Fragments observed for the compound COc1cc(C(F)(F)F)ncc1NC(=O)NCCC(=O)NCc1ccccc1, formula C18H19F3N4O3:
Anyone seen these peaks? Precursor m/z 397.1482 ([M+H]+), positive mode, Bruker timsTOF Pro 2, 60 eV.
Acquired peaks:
strong (>30%): 199.032 91.055 173.055 219.037
medium (5-30%): 149.035 193.059 130.034
weak (<5%): 158.029 156.013 118.046 178.037 128.031
